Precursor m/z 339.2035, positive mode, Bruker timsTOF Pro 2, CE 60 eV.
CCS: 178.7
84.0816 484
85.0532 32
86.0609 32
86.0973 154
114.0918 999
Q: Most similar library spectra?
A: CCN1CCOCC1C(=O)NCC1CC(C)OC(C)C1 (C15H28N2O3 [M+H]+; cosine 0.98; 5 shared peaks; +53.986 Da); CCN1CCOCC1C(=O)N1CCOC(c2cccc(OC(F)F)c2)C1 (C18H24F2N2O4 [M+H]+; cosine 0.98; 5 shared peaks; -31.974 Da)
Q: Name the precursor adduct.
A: [M+H]+
Q: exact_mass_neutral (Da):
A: 338.1954
Q: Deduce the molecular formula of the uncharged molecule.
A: C16H26N4O4
Q: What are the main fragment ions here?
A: 114.0918 C6H12NO+; 86.0973 C5H12N+; 86.0609 C4H8NO+; 84.0816 C5H10N+
Q: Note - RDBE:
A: 6
Q: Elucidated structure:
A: CCN1CCOCC1C(=O)N1CC(OCc2nnc(C(C)C)o2)C1
